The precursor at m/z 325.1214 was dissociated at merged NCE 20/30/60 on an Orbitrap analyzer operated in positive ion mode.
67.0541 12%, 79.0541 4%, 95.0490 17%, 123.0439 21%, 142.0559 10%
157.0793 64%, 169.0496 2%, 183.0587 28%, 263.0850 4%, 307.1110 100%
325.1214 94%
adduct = [M+H]+
neutral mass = 324.1144
candidate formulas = C15H20N2O4S (-0.8 ppm), C15H26ClFS2 (-2.2 ppm), C16H21FN2S2 (+3.4 ppm), C15H18ClFN4O (-3.7 ppm), C7H20Cl2F2N8 (-4.6 ppm); 29 CHNOPSFCl formulas within 5 ppm
formula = C15H20N2O4S
fragments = 307.1110 C15H19N2O3S+; 183.0587 C8H11N2OS+; 157.0793 C7H13N2S+; 142.0559 C6H10N2S+; 123.0439 C7H7O2+; 95.0490 C6H7O+; 79.0541 C6H7+; 67.0541 C5H7+
neutral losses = H2O (water) to 307.1110
groups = carboxylic acid, amide, thiazole
smiles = c1(C(C)(C)C)csc(NC(=O)C2C3CCC(O3)C2C(=O)O)n1
